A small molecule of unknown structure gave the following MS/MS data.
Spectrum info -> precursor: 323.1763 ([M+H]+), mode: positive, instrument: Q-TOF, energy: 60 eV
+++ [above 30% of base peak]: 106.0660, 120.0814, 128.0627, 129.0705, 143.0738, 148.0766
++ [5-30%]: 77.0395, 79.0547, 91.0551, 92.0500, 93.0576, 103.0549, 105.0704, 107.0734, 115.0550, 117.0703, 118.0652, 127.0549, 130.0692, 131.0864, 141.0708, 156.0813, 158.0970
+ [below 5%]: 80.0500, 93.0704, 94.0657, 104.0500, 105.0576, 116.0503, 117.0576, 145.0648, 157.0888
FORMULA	C20H22N2O2
SMILES	Cc1cncc(CCC(=O)N2CCC3(C2)OCc2ccccc23)c1
